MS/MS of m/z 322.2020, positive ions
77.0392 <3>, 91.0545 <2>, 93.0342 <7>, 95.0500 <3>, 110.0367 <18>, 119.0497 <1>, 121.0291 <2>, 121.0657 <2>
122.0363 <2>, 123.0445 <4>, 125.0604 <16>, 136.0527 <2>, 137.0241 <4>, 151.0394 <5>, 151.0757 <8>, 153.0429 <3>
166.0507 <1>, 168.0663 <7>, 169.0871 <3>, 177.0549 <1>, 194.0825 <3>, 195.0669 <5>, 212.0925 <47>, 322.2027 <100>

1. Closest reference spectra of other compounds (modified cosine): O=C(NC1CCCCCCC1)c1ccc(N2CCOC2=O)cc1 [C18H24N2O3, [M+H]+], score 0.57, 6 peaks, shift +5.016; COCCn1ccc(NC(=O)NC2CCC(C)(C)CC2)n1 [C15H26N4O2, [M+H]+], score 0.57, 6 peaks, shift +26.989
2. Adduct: [M+H]+
3. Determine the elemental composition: C18H27NO4
4. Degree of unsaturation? 6
5. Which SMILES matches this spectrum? COc1ccc(C(=O)NC2CCCCCCC2)cc1OCCO
6. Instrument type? Bruker timsTOF Pro 2
7. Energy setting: stepped 20/40/60 eV
8. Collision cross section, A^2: 185.0
